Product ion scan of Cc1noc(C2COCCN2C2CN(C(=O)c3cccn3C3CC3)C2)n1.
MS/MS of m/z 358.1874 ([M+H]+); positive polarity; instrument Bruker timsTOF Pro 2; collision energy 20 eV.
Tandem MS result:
strong (>30%): 134.0607 232.1088 317.1618
medium (5-30%): 100.0763 106.0658 168.0774 208.1087 274.1559 358.1883
weak (<5%): 124.0761 151.0875 167.0818 189.1029 210.0878
